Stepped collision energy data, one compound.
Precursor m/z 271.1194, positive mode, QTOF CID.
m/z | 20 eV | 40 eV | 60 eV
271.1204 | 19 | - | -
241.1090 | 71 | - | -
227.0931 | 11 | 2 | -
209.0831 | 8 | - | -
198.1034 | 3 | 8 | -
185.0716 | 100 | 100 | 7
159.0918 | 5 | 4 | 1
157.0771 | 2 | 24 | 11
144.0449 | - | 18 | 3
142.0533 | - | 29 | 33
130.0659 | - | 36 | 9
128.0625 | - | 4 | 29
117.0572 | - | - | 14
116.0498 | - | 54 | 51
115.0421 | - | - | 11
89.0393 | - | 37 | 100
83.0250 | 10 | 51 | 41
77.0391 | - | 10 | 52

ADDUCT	[M+H]+
FRAGMENTS	241.1090 C13H13N4O+, 227.0931 C12H11N4O+, 157.0771 C10H9N2+, 142.0533 C9H6N2+, 83.0250 C3H3N2O+, 77.0391 C6H5+
FORMULA	C14H14N4O2
SMILES	c1(-c2cc(C)n(-c3ccccc3)n2)nc(COC)no1
NAME	3-(methoxymethyl)-5-(5-methyl-1-phenyl-1H-pyrazol-3-yl)-1,2,4-oxadiazole
